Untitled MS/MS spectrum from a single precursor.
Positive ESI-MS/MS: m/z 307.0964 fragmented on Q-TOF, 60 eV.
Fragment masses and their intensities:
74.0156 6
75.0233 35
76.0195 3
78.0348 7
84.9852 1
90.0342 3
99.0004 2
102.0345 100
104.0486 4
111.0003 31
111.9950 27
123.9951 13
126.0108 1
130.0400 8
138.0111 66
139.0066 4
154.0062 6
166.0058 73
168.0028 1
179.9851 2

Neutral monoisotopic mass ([M+H]+): 307.0964 - 1.0073 = 306.0891 Da
Taking C14H15ClN4O2 from the 63 candidates at 10 ppm (+2.5 ppm error, RDBE 9).
Here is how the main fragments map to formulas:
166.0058 C8H5ClNO+, loss of C6H11N3O
154.0062 C7H5ClNO+, loss of C7H11N3O
138.0111 C7H5ClN+, loss of C7H11N3O2
123.9951 C6H3ClN+, loss of C8H13N3O2
111.0003 C6H4Cl+, loss of C8H12N4O2
104.0486 C7H6N+, loss of C7H10ClN3O2
102.0345 C7H4N+, loss of C7H12ClN3O2
75.0233 C6H3+, loss of C8H13ClN4O2
74.0156 C6H2+, loss of C8H14ClN4O2
Annotation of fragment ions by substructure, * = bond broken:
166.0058 *CNc1ccc(C(*)=O)c(Cl)c1
138.0111 *CNc1ccc(*)c(Cl)c1
123.9951 *Nc1ccc(*)c(Cl)c1
111.0003 *c1ccc(*)c(Cl)c1
These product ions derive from Cc1noc(CNc2ccc(C(=O)NC3CC3)c(Cl)c2)n1, molecular formula C14H15ClN4O2.
